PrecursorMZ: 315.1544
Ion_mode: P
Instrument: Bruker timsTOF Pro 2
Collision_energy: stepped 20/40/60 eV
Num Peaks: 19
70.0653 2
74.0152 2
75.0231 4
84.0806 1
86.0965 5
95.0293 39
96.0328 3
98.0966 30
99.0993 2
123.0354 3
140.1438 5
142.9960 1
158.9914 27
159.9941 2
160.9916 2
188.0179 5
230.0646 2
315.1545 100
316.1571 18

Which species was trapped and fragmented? [M+H]+
Neutral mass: 314.1464
What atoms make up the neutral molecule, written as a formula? C15H23FN2O2S
Give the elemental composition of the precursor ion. C15H24FN2O2S+
Formula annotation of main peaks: 158.9914 C6H4FO2S+, 98.0966 C6H12N+, 95.0293 C6H4F+
Give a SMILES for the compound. CC(CNS(=O)(=O)c1ccc(F)cc1)CN1CCCCC1
